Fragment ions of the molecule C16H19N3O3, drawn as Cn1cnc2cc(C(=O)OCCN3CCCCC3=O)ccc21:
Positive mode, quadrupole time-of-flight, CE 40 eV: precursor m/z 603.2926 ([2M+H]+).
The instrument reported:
dominant [> 30 %]: [177.066; 126.092]
intermediate [5–30 %]: [302.150; 159.056]
CCS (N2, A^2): 240.8
